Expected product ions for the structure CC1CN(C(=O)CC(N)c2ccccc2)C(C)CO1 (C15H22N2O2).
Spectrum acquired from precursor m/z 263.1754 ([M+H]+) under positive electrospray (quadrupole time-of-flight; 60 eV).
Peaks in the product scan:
s, >30% | 106.0660 [C7H8N+] 103.0549 [C8H7+] 79.0546 [C6H7+] 77.0391 [C6H5+]
m, 5-30% | 131.0507 [C9H7O+] 116.1073 [C6H14NO+] 114.0913 [C6H12NO+] 105.0703 [C8H9+] 84.0446 [C4H6NO+]
w, <5% | 102.0471 [C8H6+] 98.0976 [C6H12N+] 96.0812 [C6H10N+] 91.0541 [C7H7+]
